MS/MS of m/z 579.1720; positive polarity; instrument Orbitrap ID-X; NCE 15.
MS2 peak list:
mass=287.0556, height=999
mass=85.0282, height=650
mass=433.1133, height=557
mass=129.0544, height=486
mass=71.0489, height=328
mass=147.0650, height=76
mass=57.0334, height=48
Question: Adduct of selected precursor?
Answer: [M+H]+
Question: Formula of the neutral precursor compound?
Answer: C27H30O14
Question: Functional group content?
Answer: phenol, alcohol, glycoside, benzene ring
Question: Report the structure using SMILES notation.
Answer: CC1OC(Oc2cc(O)c3c(=O)c(OC4OC(C)C(O)C(O)C4O)c(-c4ccc(O)cc4)oc3c2)C(O)C(O)C1O
Question: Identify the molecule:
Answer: Kaempferitrin
